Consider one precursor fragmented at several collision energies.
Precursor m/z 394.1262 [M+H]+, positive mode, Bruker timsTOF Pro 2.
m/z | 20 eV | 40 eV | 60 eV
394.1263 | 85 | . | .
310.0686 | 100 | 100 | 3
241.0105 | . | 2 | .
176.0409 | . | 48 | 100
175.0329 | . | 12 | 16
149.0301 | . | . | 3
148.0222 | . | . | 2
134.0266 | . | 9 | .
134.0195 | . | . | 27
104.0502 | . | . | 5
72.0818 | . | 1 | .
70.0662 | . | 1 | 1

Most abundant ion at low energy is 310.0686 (C13H16N3O2S2+); at high energy it is 176.0409 (C9H8N2S+).
fragments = 310.0686 C13H16N3O2S2+, 176.0409 C9H8N2S+, 175.0329 C9H7N2S+
formula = C18H23N3O3S2
smiles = C(=O)(CCCC)Nc1nc(-c2ccc(S(=O)(=O)N3CCCC3)cc2)cs1
